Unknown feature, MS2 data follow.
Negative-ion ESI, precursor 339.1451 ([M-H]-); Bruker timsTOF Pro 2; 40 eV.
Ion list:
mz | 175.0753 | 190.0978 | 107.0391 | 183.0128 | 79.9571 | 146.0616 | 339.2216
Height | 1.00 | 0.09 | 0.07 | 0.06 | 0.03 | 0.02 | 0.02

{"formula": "C18H20N4O3", "groups": "amide, methoxy, benzene ring, pyridine, pyrazole", "smiles": "COc1ccc(NC(=O)Cc2c(C)nc3c(c2C)c(=O)[nH]n3C)cc1"}
